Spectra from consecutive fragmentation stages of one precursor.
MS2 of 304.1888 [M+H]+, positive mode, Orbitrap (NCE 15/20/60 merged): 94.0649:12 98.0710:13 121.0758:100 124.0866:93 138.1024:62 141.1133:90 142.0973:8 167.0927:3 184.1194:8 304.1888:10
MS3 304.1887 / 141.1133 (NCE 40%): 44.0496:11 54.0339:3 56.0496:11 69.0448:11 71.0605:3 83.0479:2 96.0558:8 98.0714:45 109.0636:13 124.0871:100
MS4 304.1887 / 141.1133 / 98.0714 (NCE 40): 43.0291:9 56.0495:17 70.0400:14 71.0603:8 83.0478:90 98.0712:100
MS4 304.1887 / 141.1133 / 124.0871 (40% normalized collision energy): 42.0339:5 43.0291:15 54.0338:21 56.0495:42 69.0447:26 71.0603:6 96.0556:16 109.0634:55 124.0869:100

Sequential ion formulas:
C14H22N7O+, minus C8H9N3O gives C6H13N4+, minus C2H5N gives C4H8N3+
C14H22N7O+, minus C8H9N3O gives C6H13N4+, minus H3N gives C6H10N3+
{"formula": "C14H21N7O", "smiles": "CCc1nc(C(C)NC(=O)NC2CCCc3cn[nH]c32)n[nH]1"}
